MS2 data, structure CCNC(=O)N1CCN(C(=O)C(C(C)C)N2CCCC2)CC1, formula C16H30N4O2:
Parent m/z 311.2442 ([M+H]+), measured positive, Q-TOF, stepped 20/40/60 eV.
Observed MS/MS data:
strong (>30%): 126.1281
medium (5-30%): 96.0811 111.1045 311.2447
weak (<5%): 70.0654
